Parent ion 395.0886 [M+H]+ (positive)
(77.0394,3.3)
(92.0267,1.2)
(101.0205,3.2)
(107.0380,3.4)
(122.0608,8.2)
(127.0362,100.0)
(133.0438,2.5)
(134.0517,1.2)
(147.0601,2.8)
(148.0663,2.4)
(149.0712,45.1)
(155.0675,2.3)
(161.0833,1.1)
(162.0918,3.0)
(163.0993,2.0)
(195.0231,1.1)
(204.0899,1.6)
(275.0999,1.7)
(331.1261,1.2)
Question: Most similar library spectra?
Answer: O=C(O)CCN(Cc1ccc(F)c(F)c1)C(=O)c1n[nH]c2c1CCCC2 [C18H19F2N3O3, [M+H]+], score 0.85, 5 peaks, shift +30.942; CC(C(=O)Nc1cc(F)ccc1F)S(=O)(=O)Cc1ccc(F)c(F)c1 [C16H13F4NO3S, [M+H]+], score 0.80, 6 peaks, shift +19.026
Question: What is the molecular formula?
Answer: C18H16F2N2O4S
Question: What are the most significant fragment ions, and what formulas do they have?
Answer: 149.0712 C8H9N2O+; 127.0362 C7H5F2+
Question: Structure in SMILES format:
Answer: COc1ccc(-c2noc(C(C)S(=O)(=O)Cc3ccc(F)c(F)c3)n2)cc1
Question: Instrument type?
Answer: Bruker timsTOF Pro 2
Question: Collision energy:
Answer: stepped 20/40/60 eV
Question: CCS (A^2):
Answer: 179.6
